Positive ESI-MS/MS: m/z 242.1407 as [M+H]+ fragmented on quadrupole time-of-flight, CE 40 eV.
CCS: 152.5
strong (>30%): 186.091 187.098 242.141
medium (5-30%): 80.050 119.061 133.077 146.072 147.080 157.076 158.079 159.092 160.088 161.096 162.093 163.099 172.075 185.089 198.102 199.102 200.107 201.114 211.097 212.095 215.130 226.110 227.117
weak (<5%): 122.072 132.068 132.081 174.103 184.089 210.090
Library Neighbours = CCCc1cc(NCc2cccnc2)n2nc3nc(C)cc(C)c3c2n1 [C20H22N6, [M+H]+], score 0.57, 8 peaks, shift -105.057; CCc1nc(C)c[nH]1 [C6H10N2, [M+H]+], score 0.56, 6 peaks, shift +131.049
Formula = C13H15N5
Rdbe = 9
Smiles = CNc1cc(C)nc2c3c(C)cc(C)nc3nn12
